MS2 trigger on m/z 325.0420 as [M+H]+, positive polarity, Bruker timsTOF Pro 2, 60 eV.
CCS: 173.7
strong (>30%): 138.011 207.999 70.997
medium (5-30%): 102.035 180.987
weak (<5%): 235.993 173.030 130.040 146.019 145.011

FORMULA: C14H13ClN2O3S
NAME: 3-{2-[2-(2-chlorophenyl)-1,3-thiazol-4-yl]acetamido}propanoic acid
SMILES: O=C(O)CCNC(=O)Cc1csc(-c2ccccc2Cl)n1
